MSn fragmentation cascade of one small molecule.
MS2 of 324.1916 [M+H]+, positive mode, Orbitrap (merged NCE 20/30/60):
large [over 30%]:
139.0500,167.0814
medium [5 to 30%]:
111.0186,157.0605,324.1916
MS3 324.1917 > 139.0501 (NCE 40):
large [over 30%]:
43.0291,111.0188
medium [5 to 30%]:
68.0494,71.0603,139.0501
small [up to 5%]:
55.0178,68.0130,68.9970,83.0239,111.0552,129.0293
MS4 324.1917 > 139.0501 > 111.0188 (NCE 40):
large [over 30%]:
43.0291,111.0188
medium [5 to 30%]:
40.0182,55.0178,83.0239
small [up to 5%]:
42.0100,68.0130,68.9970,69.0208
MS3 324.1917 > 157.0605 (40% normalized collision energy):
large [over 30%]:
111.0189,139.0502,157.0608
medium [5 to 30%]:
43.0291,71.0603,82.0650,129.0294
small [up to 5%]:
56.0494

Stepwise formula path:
C16H26N3O4+ -(C10H19NO2)-> C6H7N2O2+ -(C2H4)-> C4H3N2O2+
What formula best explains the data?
C16H25N3O4
Propose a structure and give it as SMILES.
C1CC(C(=O)OCC)CCN1C(=O)c1cn(CC)nc1OCC
